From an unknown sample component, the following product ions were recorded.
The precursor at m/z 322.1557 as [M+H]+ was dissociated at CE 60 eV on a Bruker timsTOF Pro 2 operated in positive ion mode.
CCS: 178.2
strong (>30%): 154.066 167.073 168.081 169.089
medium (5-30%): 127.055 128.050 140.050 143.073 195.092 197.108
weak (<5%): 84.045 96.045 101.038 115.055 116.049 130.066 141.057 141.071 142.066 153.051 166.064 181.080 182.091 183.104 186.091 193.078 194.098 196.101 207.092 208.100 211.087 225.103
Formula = C19H19N3O2
Rdbe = 12
Smiles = Cc1cc(CN(C)C(=O)c2cc(C3CC3)nc3ccccc23)no1
